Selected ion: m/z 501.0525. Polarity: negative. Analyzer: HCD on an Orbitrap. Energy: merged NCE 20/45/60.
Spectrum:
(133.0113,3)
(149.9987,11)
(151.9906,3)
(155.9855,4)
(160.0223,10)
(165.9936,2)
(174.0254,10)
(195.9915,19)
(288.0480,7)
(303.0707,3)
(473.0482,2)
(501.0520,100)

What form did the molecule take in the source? [M-H]-. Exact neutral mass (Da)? 502.0615. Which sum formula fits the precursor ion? C24H14ClN6O3S-. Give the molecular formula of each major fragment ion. 160.0223 C9H6NS-; 155.9855 C6H3ClNO2-. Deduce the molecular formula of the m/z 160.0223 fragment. C9H6NS-. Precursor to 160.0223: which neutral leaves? C15H8ClN5O3. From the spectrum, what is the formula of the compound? C24H15ClN6O3S. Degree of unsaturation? 20. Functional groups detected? nitro; benzene ring; pyrazole; thiazole; aryl chloride. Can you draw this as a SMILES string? O=c1c(N=Nc2ccc(Cl)c([N+](=O)[O-])c2)c(-c2ccccc2)[nH]n1-c1nc(-c2ccccc2)cs1.
